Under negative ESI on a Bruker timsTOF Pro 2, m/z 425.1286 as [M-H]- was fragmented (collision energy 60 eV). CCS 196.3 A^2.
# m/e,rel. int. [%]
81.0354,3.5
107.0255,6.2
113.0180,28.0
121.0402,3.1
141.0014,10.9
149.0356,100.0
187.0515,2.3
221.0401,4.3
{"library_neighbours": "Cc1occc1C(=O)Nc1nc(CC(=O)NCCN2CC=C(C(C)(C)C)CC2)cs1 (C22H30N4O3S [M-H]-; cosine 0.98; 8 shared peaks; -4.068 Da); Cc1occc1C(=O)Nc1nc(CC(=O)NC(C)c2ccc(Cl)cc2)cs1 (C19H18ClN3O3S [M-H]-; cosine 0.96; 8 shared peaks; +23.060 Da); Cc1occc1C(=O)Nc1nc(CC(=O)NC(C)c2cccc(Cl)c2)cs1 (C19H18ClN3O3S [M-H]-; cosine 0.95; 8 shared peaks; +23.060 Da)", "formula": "C21H22N4O4S", "smiles": "o1ccc(C(=O)Nc2nc(CC(=O)NCc3ccc(C(=O)N(C)C)cc3)cs2)c1C", "name": "N-{4-[({[4-(dimethylcarbamoyl)phenyl]methyl}carbamoyl)methyl]-1,3-thiazol-2-yl}-2-methylfuran-3-carboxamide"}
